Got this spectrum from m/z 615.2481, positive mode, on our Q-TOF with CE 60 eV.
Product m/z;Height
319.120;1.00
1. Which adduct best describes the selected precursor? [2M+Na]+
2. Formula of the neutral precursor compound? C15H21ClN2O2
